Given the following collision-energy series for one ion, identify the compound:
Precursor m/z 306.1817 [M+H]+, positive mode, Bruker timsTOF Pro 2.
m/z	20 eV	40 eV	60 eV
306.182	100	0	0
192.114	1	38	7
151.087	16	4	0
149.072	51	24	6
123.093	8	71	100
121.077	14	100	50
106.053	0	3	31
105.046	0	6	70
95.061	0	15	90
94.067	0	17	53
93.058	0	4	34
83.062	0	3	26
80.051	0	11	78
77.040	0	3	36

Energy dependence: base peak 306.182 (C16H24N3O3+) at low CE -> 123.093 (C7H11N2+) at high CE.
Label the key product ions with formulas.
192.114 C10H14N3O+; 151.087 C8H11N2O+; 149.072 C8H9N2O+; 123.093 C7H11N2+; 121.077 C7H9N2+; 106.053 C6H6N2+; 105.046 C6H5N2+; 95.061 C5H7N2+
Formula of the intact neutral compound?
C16H23N3O3
Putative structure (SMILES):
Cn1ncc(C2CC2)c1C(=O)NC1CC(O)C12CCOCC2
